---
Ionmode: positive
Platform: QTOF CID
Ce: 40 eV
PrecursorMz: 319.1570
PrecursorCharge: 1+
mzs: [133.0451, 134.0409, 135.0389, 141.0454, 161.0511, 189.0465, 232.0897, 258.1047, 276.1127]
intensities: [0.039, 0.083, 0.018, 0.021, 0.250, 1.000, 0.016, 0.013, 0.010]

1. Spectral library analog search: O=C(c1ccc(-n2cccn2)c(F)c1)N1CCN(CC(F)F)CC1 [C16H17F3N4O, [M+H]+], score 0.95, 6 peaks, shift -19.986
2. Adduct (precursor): [M+H]+
3. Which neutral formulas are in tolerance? C17H23N2O2P (0.0 ppm), C16H19FN4O2 (+1.6 ppm), C19H18N4O (+5.2 ppm); 37 CHNOPSFCl formulas within 10 ppm
4. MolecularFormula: C16H19FN4O2
5. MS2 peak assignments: 189.0465 C10H6FN2O+; 161.0511 C9H6FN2+; 134.0409 C8H5FN+
6. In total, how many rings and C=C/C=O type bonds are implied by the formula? 9
7. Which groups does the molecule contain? amide; alcohol; tertiary amine; benzene ring; piperazine; pyrazole; aryl fluoride
8. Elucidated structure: O=C(c1ccc(-n2cccn2)c(F)c1)N1CCN(CCO)CC1
